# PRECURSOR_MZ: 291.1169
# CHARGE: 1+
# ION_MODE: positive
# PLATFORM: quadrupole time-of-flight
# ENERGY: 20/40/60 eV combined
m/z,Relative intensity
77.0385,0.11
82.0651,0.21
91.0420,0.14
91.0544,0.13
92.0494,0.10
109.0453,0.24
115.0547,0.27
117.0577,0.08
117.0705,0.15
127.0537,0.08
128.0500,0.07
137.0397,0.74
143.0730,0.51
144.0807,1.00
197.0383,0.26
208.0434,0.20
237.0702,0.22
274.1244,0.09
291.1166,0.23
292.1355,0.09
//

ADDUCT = [M+H-H2O]+
FORMULA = C15H20N2O3S
DIAGNOSTIC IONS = 77.0385 = phenyl
SMILES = C1CN(S(=O)(=O)c2cccc(NCC#CC)c2)CCC1O
